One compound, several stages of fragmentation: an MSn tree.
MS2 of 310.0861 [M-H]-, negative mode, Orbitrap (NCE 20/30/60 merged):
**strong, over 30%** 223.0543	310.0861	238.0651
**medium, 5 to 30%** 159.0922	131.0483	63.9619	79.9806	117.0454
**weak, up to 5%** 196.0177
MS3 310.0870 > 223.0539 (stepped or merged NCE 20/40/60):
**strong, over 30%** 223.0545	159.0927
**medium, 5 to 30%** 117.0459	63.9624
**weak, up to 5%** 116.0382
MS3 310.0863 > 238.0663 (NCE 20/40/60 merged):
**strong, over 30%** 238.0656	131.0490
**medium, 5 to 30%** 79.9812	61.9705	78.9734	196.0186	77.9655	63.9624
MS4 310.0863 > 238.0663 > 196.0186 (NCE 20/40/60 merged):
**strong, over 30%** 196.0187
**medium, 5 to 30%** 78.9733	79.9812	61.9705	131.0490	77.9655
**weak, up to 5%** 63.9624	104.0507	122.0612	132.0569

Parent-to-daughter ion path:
C13H16N3O4S- -(C3H5NO2)-> C10H11N2O2S-
C13H16N3O4S- -(C3H4O2)-> C10H12N3O2S- -(C3H6)-> C7H6N3O2S-
FORMULA: C13H17N3O4S
SMILES: CC(NS(=O)(=O)c1ccc2c(cnn2C(C)C)c1)C(=O)O
